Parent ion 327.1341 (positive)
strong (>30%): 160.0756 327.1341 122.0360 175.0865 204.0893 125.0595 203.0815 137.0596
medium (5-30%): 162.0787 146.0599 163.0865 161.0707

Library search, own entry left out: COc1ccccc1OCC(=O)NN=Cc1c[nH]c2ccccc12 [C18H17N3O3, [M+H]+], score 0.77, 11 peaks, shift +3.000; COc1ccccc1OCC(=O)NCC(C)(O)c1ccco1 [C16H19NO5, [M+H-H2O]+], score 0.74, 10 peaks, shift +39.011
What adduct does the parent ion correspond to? [M+H]+
Formula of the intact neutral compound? C18H18N2O4
Which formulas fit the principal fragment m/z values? 204.0893 C11H12N2O2+, 203.0815 C11H11N2O2+, 175.0865 C10H11N2O+, 162.0787 C9H10N2O+, 160.0756 C10H10NO+, 137.0596 C8H9O2+, 125.0595 C7H9O2+, 122.0360 C7H6O2+
Any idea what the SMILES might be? COc1ccccc1OCC(=O)Nc1ccc2c(c1)CC(=O)N2C
Instrument: Orbitrap ID-X
Collision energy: NCE 20/30/60 merged
